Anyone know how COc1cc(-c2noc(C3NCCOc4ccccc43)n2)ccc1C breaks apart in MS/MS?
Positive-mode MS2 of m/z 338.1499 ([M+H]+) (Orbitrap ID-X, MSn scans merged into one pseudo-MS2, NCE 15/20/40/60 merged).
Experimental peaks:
S >30%: 148.0754. M 5-30%: 91.0542, 95.0491, 103.0541, 131.0491. W <5%: 77.0385, 120.0443, 121.0647.
